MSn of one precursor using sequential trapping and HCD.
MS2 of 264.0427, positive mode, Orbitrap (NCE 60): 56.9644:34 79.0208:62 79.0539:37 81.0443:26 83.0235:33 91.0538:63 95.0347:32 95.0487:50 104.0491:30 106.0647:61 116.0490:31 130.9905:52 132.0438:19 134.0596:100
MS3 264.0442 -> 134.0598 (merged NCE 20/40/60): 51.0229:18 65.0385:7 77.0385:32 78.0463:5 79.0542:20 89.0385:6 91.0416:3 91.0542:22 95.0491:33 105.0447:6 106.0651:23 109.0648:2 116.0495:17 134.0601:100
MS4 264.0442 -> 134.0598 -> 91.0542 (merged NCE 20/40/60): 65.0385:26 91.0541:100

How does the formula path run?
C11H10N3O3S+ -(C3H2N2O2S)-> C8H8NO+ -(CHNO)-> C7H7+
Question: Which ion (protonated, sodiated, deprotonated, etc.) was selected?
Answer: [M+H-H2O]+
Question: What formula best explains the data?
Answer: C11H11N3O4S
Question: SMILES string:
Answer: CN(c1ccccc1C(=O)O)S(=O)(=O)c1cn[nH]c1
